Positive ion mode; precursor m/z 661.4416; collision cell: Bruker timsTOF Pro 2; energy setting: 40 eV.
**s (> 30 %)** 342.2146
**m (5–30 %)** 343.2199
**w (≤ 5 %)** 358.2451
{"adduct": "[2M+Na]+", "formula": "C18H29N3O2"}
